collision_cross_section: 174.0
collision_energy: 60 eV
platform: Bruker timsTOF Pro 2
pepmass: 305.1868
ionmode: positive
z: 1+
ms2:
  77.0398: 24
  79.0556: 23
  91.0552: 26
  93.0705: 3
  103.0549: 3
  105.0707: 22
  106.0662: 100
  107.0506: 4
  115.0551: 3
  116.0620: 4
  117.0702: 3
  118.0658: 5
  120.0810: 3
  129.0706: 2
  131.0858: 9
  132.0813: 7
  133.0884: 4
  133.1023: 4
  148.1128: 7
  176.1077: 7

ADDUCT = [M+H]+
PRECURSOR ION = C17H25N2O3+
FRAGMENTS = 132.0813 C9H10N+; 106.0662 C7H8N+; 91.0552 C7H7+; 79.0556 C6H7+; 77.0398 C6H5+
DIAGNOSTIC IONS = 91.0552 = benzyl/tropylium, 77.0398 = phenyl
FORMULA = C17H24N2O3
GROUPS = amide, benzene ring
SMILES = CC(C)C(=O)Nc1cccc(CNC(=O)C2CCOCC2)c1
NAME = N-{[3-(2-methylpropanamido)phenyl]methyl}oxane-4-carboxamide
